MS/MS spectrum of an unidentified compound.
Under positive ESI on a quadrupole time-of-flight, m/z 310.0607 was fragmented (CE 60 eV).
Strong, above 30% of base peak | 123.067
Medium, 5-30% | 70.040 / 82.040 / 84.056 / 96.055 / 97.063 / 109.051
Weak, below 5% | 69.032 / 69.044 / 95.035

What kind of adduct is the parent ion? [M+H]+
So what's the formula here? C11H11N5O4S
Annotated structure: C1CCN(S(=O)(=O)c2ccccc2[N+](=O)[O-])c2ncnn21
